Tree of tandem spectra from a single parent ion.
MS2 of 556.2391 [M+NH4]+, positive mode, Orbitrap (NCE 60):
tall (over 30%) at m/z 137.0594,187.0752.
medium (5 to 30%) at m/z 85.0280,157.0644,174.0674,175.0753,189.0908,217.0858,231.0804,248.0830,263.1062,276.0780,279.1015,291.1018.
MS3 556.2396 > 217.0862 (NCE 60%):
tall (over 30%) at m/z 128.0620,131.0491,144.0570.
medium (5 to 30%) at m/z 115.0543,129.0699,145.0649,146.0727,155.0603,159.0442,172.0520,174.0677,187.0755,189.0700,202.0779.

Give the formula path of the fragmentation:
C26H38NO12+ -(C13H25NO9)-> C13H13O3+
formula: C26H34O12
class: Lignan glycosides
np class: Shikimates and Phenylpropanoids > Lignans > Arylnaphthalene and aryltetralin lignans
smiles: COc1cc2c(cc1O)C(c1ccc(OC3OC(CO)C(O)C(O)C3O)c(OC)c1)C(CO)C(O)(CO)C2
name: (+)-Cycloolivil glucoside
